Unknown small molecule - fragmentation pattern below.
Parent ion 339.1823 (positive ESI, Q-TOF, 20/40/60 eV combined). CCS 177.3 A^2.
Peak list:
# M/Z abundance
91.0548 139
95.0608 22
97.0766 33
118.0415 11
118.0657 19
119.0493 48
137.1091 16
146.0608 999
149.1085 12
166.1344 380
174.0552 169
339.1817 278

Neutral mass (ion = [M+H]+): 339.1823 - 1.0073 = 338.1750 Da.
Accurate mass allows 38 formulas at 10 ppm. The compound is C19H22N4O2 (+2.2 ppm, 11 rings plus double bonds).
Consistent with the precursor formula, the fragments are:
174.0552 C10H8NO2+, loss of C9H15N3
166.1344 C9H16N3+, loss of C10H7NO2
146.0608 C9H8NO+, loss of C10H15N3O
119.0493 C8H7O+, loss of C11H16N4O
91.0548 C7H7+, loss of C12H16N4O2; benzyl/tropylium
Annotation: c1c(C2CCCN(C(=O)CN3Cc4ccccc4C3=O)C2)n[nH]c1C, C19H22N4O2
